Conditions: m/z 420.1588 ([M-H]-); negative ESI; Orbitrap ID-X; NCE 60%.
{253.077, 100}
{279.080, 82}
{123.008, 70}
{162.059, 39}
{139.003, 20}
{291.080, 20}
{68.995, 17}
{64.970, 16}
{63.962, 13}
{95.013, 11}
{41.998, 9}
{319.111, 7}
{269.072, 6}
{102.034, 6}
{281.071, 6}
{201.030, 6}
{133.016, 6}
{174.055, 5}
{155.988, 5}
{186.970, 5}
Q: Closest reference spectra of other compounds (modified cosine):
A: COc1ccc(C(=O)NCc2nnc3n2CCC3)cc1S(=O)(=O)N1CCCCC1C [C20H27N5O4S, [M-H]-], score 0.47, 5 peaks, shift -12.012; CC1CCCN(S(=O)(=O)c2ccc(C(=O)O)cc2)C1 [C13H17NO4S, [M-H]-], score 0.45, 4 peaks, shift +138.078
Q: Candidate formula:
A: C20H27N3O5S
Q: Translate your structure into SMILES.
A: CCc1noc(NC(C)=O)c1-c1ccc(OC)c(S(=O)(=O)N2CCC(C)CC2)c1
Q: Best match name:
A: N-(3-ETHYL-4-{4-METHOXY-3-[(4-METHYLPIPERIDIN-1-YL)SULFONYL]PHENYL}-1,2-OXAZOL-5-YL)ACETAMIDE
